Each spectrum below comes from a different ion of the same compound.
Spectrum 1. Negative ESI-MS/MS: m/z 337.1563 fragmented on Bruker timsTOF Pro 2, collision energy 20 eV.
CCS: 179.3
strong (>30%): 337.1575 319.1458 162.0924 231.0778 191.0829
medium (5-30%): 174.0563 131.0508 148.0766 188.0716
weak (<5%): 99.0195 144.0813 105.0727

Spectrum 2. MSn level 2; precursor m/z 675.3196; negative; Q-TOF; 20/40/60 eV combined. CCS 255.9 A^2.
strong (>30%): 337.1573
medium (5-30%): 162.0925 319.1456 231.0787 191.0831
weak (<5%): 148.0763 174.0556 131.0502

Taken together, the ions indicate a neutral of 338.1636 from 337.1563 as [M-H]-; 338.1634 from 675.3196 as [2M-H]-.
Q: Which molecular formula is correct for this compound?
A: C20H22N2O3
Q: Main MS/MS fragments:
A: from the [2M-H]- precursor, 337.1573 C20H21N2O3-; 319.1456 C20H19N2O2-; 231.0787 C12H11N2O3-; 191.0831 C10H11N2O2-; 162.0925 C10H12NO-
Q: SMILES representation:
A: c1cc(O)c2c(c1)C(NC(=O)NCC1(O)Cc3ccccc3C1)CC2
